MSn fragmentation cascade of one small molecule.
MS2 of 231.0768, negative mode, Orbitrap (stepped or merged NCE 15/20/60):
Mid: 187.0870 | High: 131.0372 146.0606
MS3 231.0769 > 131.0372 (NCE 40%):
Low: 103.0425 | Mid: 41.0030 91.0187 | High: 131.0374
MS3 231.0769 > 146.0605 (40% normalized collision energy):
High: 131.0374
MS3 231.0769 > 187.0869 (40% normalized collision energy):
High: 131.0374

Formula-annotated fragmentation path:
C12H11N2O3- -(CO2)-> C11H11N2O-
{"adduct": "[M-H]-", "formula": "C12H12N2O3", "smiles": "COc1ccc(-n2nc(C(=O)O)cc2C)cc1"}
